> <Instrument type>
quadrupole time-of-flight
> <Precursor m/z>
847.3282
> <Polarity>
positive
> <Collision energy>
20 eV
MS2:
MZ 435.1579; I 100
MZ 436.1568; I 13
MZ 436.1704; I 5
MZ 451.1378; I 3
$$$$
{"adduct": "[2M+Na]+", "formula": "C20H24N6O2S"}
